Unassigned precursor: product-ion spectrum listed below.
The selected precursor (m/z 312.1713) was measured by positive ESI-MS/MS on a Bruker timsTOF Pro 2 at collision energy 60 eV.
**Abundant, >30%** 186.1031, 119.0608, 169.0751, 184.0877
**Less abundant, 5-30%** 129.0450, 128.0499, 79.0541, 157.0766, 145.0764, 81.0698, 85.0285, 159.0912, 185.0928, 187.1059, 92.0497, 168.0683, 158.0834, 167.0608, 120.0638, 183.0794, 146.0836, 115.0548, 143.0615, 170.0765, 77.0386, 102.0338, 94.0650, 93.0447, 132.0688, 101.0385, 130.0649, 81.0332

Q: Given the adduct [M+H]+, what is the neutral mass? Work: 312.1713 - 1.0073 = 311.1640 Da.
26 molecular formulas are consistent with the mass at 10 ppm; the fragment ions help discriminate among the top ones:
C11H21N9S -0.1 ppm, 70%
C18H21N3O2 +2.1 ppm, 92%
C11H18FN9O +7.0 ppm, 77%
C13H19F2N7 -9.6 ppm, 76%
C16H20F3N3 +9.9 ppm, 73%
C18H21N3O2 accounts for the largest share of fragment intensity and is selected (+2.1 ppm, RDBE 10).
Proposed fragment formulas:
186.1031 C11H12N3+, loss of C7H10O2
184.0877 C11H10N3+, loss of C7H12O2
169.0751 C11H9N2+, loss of C7H13NO2
128.0499 C9H6N+, loss of C9H16N2O2
79.0541 C6H7+, loss of C12H15N3O2
Parts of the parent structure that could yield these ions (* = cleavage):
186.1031 *Nc1ccc(-c2nccc(C)n2)cc1
184.0877 *Nc1ccc(-c2nccc(C)n2)cc1
169.0751 *c1ccc(-c2nccc(C)n2)cc1
79.0541 *c1ccc(*)cc1
Here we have N-[4-(4-methylpyrimidin-2-yl)phenyl]-3-(oxolan-2-yl)propanamide, C18H21N3O2, whose SMILES is Cc1ccnc(-c2ccc(NC(=O)CCC3CCCO3)cc2)n1.
